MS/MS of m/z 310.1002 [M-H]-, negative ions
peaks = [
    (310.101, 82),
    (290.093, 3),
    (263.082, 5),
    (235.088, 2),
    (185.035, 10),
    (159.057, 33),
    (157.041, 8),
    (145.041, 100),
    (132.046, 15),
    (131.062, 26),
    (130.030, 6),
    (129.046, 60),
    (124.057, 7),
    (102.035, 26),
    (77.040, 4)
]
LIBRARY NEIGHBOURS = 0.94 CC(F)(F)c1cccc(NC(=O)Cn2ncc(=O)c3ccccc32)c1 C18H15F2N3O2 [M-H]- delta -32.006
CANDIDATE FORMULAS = C9H16ClF2N7O (+0.6 ppm), C17H14FN3O2 (+1.5 ppm), C16H19ClFNO2 (-4.4 ppm); 39 CHNOPSFCl formulas within 10 ppm
FORMULA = C17H14FN3O2
FRAGMENTS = 159.057 C9H7N2O-, 145.041 C8H5N2O-, 129.046 C8H5N2-
SMILES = Cc1cccc(NC(=O)Cn2ncc(=O)c3ccccc32)c1F
INSTRUMENT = Bruker timsTOF Pro 2
COLLISION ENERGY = stepped 20/40/60 eV
CCS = 173.7
